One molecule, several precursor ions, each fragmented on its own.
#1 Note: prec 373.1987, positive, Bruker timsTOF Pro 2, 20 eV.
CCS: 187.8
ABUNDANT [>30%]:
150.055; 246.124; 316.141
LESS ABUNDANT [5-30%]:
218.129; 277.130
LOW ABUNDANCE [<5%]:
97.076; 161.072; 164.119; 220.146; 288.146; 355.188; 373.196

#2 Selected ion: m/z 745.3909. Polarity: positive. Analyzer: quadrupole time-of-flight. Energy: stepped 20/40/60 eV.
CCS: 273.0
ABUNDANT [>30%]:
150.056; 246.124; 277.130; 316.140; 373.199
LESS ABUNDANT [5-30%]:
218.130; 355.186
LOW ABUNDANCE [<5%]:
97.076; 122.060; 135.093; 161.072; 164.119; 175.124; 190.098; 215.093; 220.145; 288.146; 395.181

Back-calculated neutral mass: 372.1914 from 373.1987 as [M+H]+, 372.1918 from 745.3909 as [2M+H]+.
{"formula": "C18H24N6O3", "fragments": "from the [M+H]+ precursor, 316.141 C15H18N5O3+, 277.130 C13H17N4O3+, 246.124 C13H16N3O2+, 218.129 C12H16N3O+, 150.055 C8H8NO2+", "smiles": "CCc1nnc(CNC(=O)C2CC(=O)N(C3CC3)C2c2cnn(C)c2C)o1"}
